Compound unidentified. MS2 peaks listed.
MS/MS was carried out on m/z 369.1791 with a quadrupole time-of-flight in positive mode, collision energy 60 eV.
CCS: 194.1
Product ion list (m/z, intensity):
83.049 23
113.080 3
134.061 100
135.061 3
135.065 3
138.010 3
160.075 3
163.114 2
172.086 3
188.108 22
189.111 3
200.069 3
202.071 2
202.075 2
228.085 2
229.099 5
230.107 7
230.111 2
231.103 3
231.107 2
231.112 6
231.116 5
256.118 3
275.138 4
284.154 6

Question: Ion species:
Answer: [M+Na]+
Question: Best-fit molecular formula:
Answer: C19H26N2O4
Question: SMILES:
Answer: CNC(=O)C1(COC)CCCN1C(=O)c1ccc(OC2CCC2)cc1
